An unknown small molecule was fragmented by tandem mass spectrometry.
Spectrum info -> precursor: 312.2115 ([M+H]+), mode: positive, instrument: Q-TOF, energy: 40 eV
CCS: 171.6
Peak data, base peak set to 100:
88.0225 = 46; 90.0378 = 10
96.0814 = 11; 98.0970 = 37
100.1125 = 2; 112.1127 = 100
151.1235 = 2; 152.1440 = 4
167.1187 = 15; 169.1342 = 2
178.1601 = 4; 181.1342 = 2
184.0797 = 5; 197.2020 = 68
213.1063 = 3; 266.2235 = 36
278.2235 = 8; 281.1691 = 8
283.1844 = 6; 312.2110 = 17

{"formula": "C16H29N3OS", "smiles": "N1(CC2CCCN(C(=O)C3CSCN3)C2)CCCCC1C"}
